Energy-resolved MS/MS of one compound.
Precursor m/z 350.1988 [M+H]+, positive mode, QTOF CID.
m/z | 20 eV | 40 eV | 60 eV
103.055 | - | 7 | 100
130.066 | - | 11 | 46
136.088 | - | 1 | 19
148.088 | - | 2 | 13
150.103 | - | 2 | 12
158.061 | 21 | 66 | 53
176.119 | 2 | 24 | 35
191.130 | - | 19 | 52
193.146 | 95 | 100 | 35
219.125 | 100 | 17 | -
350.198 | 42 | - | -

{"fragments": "219.125 C11H15N4O+, 193.146 C10H17N4+, 191.130 C10H15N4+, 176.119 C10H14N3+, 158.061 C10H8NO+, 150.103 C8H12N3+, 148.088 C8H10N3+, 136.088 C7H10N3+", "formula": "C20H23N5O", "smiles": "Cc1ccc2cc(C(=O)N3CCC(c4n[nH]c(C5CC5)n4)CC3)[nH]c2c1"}
